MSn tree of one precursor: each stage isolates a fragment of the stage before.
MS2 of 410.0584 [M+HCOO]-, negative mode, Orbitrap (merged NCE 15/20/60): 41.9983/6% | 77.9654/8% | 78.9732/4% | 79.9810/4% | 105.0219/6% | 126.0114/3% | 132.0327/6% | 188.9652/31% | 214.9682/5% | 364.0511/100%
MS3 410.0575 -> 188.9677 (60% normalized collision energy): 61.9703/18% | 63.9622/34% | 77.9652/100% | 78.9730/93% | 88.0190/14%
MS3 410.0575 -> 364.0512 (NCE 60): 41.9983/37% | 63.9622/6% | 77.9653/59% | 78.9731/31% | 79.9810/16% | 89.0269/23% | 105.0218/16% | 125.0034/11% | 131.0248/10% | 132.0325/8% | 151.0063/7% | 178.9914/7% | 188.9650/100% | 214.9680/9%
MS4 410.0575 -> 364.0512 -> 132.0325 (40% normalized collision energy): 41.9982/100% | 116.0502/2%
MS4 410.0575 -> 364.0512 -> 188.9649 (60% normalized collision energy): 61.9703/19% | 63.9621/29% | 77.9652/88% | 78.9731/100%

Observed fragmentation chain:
C17H17ClN3O5S- -(CH2O2)-> C16H15ClN3O3S-
FORMULA: C16H16ClN3O3S
CLASS: Benzenesulfonamides
SMILES: CC1Cc2ccccc2N1NC(=O)c1ccc(Cl)c(S(N)(=O)=O)c1
NAME: Indapamide
